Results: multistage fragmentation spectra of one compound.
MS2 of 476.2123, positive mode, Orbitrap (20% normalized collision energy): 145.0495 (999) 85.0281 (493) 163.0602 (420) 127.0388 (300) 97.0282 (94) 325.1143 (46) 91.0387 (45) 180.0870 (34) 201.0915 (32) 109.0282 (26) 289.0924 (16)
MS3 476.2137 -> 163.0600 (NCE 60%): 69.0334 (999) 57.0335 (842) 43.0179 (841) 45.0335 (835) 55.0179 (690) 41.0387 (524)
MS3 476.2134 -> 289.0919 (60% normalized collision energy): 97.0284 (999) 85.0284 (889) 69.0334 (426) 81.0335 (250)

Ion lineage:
C21H34NO11+ -(C15H23NO6)-> C6H11O5+
C21H34NO11+ -(C9H17NO3)-> C12H17O8+
{"adduct": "[M+NH4]+", "formula": "C21H30O11", "class": "Organooxygen compounds / Carbohydrates and carbohydrate conjugates", "name": "2-(hydroxymethyl)-6-[[3,4,5-trihydroxy-6-(4-prop-2-enylphenoxy)oxan-2-yl]methoxy]oxane-3,4,5-triol", "smiles": "C=CCc1ccc(OC2OC(COC3OC(CO)C(O)C(O)C3O)C(O)C(O)C2O)cc1"}
